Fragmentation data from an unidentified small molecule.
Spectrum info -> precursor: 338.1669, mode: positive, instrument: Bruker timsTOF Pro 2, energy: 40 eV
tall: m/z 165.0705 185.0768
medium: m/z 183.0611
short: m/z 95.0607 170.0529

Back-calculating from [M+H]+, 338.1669 - 1.0073 yields a neutral mass of 337.1596 Da.
Formula: C20H20FN3O, +1.7 ppm, RDBE 12 (one of 37 candidates at 10 ppm).
Subformula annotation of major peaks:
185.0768 C13H10F+, loss of C7H11N3O
183.0611 C13H8F+, loss of C7H13N3O
165.0705 C10H10FO+, loss of C10H11N3
Structural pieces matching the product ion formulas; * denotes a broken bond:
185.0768 *C(c1ccccc1)c1cccc(F)c1
183.0611 *C(c1ccccc1)c1cccc(F)c1
Our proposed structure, Cn1cc(CCC(=O)NC(c2ccccc2)c2cccc(F)c2)cn1, matches the formula C20H20FN3O.
